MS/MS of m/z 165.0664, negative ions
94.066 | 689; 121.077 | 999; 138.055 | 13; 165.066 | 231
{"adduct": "[M-H]-", "neutral_mass": "166.0742", "candidate_formulas": "C8H10N2O2 (-3.3 ppm)", "formula": "C8H10N2O2", "fragments": "121.077 C7H9N2-", "smiles": "C1(c2cnn(C)c2C(=O)O)CC1", "instrument": "Orbitrap ID-X", "collision_energy": "stepped or merged NCE 15/20/60"}
